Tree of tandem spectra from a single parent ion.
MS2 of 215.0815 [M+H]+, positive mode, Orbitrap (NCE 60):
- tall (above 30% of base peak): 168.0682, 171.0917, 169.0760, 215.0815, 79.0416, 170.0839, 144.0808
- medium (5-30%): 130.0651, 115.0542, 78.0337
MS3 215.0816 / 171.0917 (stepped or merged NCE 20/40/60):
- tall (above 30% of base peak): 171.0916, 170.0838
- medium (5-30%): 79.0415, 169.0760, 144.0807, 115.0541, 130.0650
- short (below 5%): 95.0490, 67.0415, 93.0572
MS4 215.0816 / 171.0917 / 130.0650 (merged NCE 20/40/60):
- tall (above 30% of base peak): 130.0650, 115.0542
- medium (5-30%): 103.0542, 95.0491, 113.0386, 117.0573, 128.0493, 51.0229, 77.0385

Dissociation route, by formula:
C12H11N2O2+, minus CO2 gives C11H11N2+, minus C2H3N gives C9H8N+
Formula: C12H10N2O2
Name: 3-[(pyridin-4-yl)amino]benzoic acid
Smiles: O=C(O)c1cccc(Nc2ccncc2)c1
